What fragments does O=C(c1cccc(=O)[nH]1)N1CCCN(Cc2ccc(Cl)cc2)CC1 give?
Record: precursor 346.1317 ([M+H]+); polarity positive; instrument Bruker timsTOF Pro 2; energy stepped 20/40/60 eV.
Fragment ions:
[89.039, 6] "C7H5+"; [94.030, 3] "C5H4NO+"; [99.000, 4]; [125.016, 100] "C7H6Cl+"; [179.082, 7] "C9H11N2O2+"; [203.082, 4] "C11H11N2O2+"; [205.097, 3] "C11H13N2O2+"; [346.132, 51] "C18H21ClN3O2+"
